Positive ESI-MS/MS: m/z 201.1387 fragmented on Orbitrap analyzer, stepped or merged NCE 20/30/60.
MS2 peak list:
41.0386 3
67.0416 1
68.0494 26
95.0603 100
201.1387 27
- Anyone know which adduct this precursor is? [M+H]+
- Neutral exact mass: 200.1313
- What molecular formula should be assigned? C13H16N2
- Give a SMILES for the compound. Cc1cccc(C(C)c2cnc[nH]2)c1C
